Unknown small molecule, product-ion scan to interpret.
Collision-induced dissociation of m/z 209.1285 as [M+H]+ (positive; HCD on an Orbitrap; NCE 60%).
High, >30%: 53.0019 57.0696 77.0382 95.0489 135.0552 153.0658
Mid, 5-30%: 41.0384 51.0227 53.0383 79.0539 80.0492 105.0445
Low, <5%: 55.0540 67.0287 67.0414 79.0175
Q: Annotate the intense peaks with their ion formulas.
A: 153.0658 C7H9N2O2+, 135.0552 C7H7N2O+, 57.0696 C4H9+
Q: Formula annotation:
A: C11H16N2O2
Q: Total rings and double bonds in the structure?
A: 5
Q: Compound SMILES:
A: CC(C)(C)n1nc(C(=O)O)cc1C1CC1
